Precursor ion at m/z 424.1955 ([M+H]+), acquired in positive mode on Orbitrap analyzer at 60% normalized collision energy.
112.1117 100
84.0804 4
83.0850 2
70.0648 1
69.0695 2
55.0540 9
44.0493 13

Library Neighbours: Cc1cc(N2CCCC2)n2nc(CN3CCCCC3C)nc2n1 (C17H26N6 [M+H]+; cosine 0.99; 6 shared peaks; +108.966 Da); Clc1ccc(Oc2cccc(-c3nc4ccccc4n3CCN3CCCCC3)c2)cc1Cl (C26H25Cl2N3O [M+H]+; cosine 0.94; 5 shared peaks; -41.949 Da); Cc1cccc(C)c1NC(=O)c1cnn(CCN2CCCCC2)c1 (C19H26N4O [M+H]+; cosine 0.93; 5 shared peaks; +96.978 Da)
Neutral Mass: 423.1882
Candidate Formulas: C20H24F3N5O2 (0.0 ppm), C15H30N5O7P (-0.1 ppm), C16H29F4NO7 (+0.5 ppm), C16H34N5O2PS2 (-2.2 ppm), C23H31F2NS2 (+3.8 ppm); 58 CHNOPSFCl formulas within 5 ppm
Formula: C20H24F3N5O2
Precursor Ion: C20H25F3N5O2+
Diagnostic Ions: 84.0804 = tetrahydropyridinium (piperidine type)
Groups: amide, tertiary amine, benzene ring, piperidine, pyrazole, aryl fluoride
Smiles: c1cc(NC(=O)CN2CCCCC2C)cc(NC(=O)c2cnn(C)c2C(F)F)c1F
